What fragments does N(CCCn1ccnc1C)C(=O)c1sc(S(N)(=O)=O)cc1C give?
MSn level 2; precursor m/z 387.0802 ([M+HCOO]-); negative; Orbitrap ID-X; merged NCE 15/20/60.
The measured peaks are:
abundant, over 30%: 175.9844 [C5H6NO2S2-], 341.0742 [C13H17N4O3S2-]
less abundant, 5 to 30%: 70.9959, 78.0348 [C5H4N-], 103.9812
low abundance, up to 5%: 77.9653 [NO2S-], 79.9811 [H2NO2S-]
